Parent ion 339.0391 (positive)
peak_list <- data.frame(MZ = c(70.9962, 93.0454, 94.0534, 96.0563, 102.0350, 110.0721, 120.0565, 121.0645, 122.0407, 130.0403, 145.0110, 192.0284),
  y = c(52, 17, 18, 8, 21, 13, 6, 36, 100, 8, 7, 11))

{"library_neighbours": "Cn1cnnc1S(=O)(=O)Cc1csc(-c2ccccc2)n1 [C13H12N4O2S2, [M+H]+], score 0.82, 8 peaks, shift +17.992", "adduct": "[M+H]+", "formula": "C13H11FN4O2S2", "smiles": "Cn1ncnc1S(=O)(=O)Cc1csc(-c2ccccc2F)n1", "name": "5-{[2-(2-fluorophenyl)-1,3-thiazol-4-yl]methanesulfonyl}-1-methyl-1H-1,2,4-triazole", "instrument": "Bruker timsTOF Pro 2", "collision_energy": "60 eV", "ccs": "166.9"}
